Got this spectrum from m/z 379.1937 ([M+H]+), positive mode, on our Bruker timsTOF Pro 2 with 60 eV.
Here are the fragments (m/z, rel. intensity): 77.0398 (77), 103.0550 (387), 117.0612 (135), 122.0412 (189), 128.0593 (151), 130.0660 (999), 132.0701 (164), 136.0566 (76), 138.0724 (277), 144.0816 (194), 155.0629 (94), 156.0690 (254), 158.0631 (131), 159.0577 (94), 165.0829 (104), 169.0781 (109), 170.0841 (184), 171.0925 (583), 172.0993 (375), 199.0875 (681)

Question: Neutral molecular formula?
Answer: C22H23FN4O
Question: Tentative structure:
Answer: Cc1cc(C)n(-c2ccc(C(=O)N3CCN(c4ccccc4F)CC3)cc2)n1
